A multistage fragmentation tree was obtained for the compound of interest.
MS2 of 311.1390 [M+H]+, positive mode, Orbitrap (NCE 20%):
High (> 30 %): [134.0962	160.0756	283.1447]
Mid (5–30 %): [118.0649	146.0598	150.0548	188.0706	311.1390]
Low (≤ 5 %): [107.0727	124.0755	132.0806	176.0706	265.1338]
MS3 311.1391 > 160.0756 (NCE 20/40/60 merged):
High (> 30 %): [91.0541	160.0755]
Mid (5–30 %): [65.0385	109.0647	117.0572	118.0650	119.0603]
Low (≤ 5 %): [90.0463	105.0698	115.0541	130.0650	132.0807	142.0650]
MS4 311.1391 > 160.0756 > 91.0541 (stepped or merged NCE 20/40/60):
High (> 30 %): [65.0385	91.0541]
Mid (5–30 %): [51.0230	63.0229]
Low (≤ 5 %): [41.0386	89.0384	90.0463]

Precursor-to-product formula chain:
C18H19N2O3+ -(C8H9NO2)-> C10H10NO+ -(C3H3NO)-> C7H7+
{"formula": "C18H18N2O3", "smiles": "COc1ccccc1N1C(=O)CC(Nc2ccc(C)cc2)C1=O"}
